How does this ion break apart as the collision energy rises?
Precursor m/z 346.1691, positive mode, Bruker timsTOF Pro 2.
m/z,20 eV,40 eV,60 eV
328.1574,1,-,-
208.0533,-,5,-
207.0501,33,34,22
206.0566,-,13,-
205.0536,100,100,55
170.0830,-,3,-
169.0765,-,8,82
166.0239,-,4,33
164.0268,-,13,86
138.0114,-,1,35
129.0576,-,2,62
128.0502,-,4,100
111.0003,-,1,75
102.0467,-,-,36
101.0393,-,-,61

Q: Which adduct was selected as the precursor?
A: [M+H]+
Q: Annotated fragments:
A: 205.0536 C11H10ClN2+, 169.0765 C11H9N2+, 111.0003 C6H4Cl+
Q: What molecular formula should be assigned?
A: C19H24ClN3O
Q: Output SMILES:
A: Cc1nn(-c2ccccc2Cl)cc1CNCC(O)(C1CC1)C1CC1
